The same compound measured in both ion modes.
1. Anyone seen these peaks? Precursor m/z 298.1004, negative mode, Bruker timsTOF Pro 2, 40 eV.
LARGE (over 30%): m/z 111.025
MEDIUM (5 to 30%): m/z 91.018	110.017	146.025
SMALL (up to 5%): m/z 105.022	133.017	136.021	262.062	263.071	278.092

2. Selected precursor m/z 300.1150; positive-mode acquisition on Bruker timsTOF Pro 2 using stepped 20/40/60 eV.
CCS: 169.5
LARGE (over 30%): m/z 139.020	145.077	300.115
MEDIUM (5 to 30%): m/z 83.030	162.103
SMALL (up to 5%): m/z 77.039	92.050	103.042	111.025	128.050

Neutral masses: 299.1077 from 298.1004 as [M-H]-; 299.1077 from 300.1150 as [M+H]+.
FORMULA	C16H14FN3O2
FRAGMENTS	from the [M-H]- precursor, 263.071 C15H9N3O2-, 262.062 C15H8N3O2-, 146.025 C8H4NO2-, 111.025 C6H4FO-, 91.018 C6H3O-
SMILES	Cn1c(CNC(=O)c2ccc(O)cc2F)nc2ccccc21
